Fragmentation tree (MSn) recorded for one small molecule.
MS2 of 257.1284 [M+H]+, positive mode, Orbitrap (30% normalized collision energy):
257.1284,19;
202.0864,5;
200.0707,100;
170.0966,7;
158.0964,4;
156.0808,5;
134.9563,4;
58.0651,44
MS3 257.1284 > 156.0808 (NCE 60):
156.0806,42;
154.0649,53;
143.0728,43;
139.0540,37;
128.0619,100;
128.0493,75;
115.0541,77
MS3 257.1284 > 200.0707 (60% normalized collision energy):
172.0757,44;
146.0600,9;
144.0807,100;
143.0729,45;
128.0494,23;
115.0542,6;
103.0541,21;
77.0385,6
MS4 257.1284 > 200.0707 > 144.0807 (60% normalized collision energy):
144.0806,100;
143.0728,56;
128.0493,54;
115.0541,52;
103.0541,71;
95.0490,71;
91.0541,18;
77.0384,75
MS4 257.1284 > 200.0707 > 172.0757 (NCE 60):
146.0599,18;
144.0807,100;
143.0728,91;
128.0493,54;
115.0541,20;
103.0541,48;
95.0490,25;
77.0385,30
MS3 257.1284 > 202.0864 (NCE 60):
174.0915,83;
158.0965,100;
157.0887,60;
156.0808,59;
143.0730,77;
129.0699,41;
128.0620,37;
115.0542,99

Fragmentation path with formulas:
C15H17N2O2+ -(C4H7NO2)-> C11H10N+
C15H17N2O2+ -(C3H7N)-> C12H10NO2+ -(C2O2)-> C10H10N+
C15H17N2O2+ -(C3H7N)-> C12H10NO2+ -(CO)-> C11H10NO+
C15H17N2O2+ -(C3H5N)-> C12H12NO2+
1. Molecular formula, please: C15H16N2O2
2. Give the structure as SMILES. c1cccc2c(C(=O)O)c3c(nc12)CCN(CC)C3
